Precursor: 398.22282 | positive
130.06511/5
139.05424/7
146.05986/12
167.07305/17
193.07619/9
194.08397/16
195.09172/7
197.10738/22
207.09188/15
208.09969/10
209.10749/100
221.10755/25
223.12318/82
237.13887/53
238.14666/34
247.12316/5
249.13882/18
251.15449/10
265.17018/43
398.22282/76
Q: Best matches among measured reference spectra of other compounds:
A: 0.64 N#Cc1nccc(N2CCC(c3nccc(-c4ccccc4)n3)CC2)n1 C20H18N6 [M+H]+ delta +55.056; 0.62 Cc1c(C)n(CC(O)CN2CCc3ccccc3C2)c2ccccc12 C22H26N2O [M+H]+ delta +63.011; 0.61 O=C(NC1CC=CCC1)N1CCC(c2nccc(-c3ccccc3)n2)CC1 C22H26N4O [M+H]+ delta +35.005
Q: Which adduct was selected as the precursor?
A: [M+H]+
Q: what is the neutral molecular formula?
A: C26H27N3O
Q: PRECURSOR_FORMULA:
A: C26H28N3O+
Q: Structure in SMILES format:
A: CC1(C)CCN(CCOc2ccc3[nH]ccc3c2)c2ccc(-c3cccnc3)cc21
Q: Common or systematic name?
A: STAT5-IN-2
Q: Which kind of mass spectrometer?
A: Orbitrap ID-X, MSn scans merged into one pseudo-MS2
Q: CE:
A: merged NCE 20/40/45/60
